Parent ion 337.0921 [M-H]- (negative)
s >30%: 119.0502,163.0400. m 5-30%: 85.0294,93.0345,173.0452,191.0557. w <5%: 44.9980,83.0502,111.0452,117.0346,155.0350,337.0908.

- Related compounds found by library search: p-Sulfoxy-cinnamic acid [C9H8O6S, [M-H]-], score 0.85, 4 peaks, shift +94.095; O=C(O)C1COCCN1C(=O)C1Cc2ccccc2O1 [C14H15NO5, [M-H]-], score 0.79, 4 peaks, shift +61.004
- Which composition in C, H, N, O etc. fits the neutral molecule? C16H18O8
- Write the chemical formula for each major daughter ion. 191.0557 C7H11O6-, 163.0400 C9H7O3-, 119.0502 C8H7O-
- Molecule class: Alcohols and polyols
- Biosynthetic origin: Shikimates and Phenylpropanoids; Phenylpropanoids (C6-C3)
- Which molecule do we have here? 3-p-coumaroylquinic acid
- Top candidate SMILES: O=C(C=Cc1ccc(O)cc1)OC1CC(O)(C(=O)O)CC(O)C1O
- Which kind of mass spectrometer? Orbitrap ID-X, MSn scans merged into one pseudo-MS2
- Which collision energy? merged NCE 20/30/40/60
